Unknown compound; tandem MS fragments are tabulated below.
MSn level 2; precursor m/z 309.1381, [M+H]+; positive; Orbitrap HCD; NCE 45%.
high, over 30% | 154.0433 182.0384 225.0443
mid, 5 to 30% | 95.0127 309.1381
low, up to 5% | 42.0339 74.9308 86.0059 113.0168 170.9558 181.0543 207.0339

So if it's [M+H]+, the molecule itself is 309.1381 - 1.0073 = 308.1308 Da.
Got 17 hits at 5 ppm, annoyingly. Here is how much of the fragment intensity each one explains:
C14H20N4O2S +0.4 ppm, 98%
C13H22ClFN2O3 +1.7 ppm, 95%
C12H22FN2O4P +2.3 ppm, 97%
Best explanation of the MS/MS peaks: C14H20N4O2S (+0.4 ppm, RDBE 7).
How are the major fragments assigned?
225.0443 C8H9N4O2S+, loss of C6H12
181.0543 C7H9N4S+, loss of C7H12O2
The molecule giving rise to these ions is CCCCCCn1c(=O)c2c(nc3n2CCS3)n(C)c1=O (C14H20N4O2S).
